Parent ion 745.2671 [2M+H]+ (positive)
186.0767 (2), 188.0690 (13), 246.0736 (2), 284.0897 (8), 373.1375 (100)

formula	C17H19F3N2O4
precursor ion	C34H39F6N4O8+
name	2-(N-methyl-1-{1-methyl-6-oxo-2-[4-(trifluoromethyl)phenyl]piperidin-3-yl}formamido)acetic acid
smiles	CN(CC(=O)O)C(=O)C1CCC(=O)N(C)C1c1ccc(C(F)(F)F)cc1
instrument	Bruker timsTOF Pro 2
collision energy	40 eV
ccs	270.8
